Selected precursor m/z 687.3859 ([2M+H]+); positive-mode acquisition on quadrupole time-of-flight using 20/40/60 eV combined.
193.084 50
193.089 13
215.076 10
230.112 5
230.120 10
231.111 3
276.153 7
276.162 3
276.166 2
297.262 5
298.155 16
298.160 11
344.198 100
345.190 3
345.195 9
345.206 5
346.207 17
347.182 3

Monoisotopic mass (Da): 343.1896
State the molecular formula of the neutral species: C19H25N3O3
Annotation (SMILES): n1ccn(C2CCCN(C(=O)c3ccc(OC)c(COCC)c3)C2)c1
